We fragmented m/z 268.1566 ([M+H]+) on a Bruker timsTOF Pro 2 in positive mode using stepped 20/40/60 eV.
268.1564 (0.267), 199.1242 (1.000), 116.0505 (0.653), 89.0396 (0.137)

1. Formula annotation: C15H17N5
2. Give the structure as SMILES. N#Cc1cccc(CN2CCCCC2c2nnc[nH]2)c1
